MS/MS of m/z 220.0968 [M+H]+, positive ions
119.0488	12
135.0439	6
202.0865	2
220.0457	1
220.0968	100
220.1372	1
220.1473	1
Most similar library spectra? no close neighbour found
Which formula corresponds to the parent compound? C12H13NO3
Determine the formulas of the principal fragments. 135.0439 C8H7O2+; 119.0488 C8H7O+
Molecular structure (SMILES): O=C(O)c1cccc(CN2CCCC2=O)c1
Which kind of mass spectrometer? Orbitrap ID-X
Collision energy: 20% (normalized)
